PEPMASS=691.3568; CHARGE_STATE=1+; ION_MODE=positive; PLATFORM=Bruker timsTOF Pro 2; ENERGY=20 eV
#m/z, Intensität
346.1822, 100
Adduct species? [2M+H]+
Give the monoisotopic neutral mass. 345.1740
Formula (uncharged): C20H24FNO3
